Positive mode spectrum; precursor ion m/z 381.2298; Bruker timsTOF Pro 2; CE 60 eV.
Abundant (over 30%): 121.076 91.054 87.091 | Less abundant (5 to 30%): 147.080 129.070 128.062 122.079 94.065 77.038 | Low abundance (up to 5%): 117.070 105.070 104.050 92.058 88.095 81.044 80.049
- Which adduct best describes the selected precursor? [M+H]+
- Predicted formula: C22H28N4O2
- SMILES: O=C(CCCc1ccccc1)N1CCN(C(=O)C2CCc3cn[nH]c3C2)CC1
